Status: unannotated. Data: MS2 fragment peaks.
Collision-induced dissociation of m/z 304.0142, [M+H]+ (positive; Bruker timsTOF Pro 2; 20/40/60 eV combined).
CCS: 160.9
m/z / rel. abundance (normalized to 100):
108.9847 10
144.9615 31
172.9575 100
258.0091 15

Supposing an [M+H]+ ion, M works out to 304.0142 - 1.0073 = 303.0069 Da.
Candidates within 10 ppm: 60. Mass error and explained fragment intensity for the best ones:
C12H11Cl2NO4 +1.4 ppm, 100%
C8H6FN5O5S -1.5 ppm, 100%
C11H11ClNO5P +1.9 ppm, 100%
C9H10N3O5PS -3.2 ppm, 100%
C10H10ClN3O4S -3.7 ppm, 100%
Rather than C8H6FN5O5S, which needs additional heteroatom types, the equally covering C12H11Cl2NO4 is selected (+1.4 ppm, RDBE 7).
Fragment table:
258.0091 C11H10Cl2NO2+, loss of formic acid (or H2O + CO) (CH2O2)
172.9575 C7H3Cl2O+, loss of C5H9NO3
144.9615 C6H3Cl2+, loss of C6H9NO4
108.9847 C6H2Cl+, loss of C6H10ClNO4
Portions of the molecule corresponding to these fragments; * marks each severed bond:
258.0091 *C1COCCN1C(=O)c1cc(Cl)ccc1Cl
172.9575 *C(=O)c1cc(Cl)ccc1Cl
144.9615 *c1cc(Cl)ccc1Cl
Identity: 4-(2,5-dichlorobenzoyl)morpholine-3-carboxylic acid, C12H11Cl2NO4, structure O=C(O)C1COCCN1C(=O)c1cc(Cl)ccc1Cl.
